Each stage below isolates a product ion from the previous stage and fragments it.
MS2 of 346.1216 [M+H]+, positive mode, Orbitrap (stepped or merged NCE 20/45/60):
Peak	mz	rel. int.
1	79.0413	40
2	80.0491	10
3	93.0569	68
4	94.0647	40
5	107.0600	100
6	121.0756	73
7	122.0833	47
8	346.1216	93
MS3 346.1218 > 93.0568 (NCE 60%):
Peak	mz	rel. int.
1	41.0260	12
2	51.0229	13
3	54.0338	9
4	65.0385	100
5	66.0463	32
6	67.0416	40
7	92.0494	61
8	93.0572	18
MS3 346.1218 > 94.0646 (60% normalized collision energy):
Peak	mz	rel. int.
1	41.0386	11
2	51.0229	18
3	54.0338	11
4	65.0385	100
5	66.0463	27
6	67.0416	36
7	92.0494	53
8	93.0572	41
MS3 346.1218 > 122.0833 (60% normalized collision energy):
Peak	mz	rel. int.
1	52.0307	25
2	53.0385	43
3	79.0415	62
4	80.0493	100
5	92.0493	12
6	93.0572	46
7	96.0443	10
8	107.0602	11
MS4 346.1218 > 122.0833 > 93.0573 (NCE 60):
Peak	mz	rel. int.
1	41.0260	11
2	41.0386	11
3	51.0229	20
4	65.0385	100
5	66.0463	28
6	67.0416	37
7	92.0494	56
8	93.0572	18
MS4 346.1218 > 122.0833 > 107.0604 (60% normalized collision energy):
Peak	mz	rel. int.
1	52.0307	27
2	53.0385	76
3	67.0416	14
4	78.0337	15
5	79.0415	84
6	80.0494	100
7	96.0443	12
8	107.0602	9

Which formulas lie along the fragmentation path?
C17H20N3O3S+ -(C11H13N2O3S)-> C6H7N+
C17H20N3O3S+ -(C11H12N2O3S)-> C6H8N+
C17H20N3O3S+ -(C10H10NO3S)-> C7H10N2+ -(CH3N)-> C6H7N+
C17H20N3O3S+ -(C10H10NO3S)-> C7H10N2+ -(CH3)-> C6H7N2+
MolecularFormula:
C17H19N3O3S
Write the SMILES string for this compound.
CN(Cc1cccnc1)S(=O)(=O)c1ccc2c(c1)CCCC(=O)N2
